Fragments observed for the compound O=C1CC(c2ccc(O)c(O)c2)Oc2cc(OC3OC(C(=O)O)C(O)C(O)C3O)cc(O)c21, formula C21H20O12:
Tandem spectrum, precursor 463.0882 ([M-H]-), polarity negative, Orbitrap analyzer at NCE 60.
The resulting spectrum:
BIG PEAKS [above 30% of base peak] at m/z 135.0451; 151.0037.
MID-SIZE PEAKS [5-30%] at m/z 107.0138; 65.0030; 85.0293; 59.0135; 125.0244; 83.0136; 71.0136.
SMALL PEAKS [below 5%] at m/z 99.0087; 161.0246; 113.0244; 57.0342.
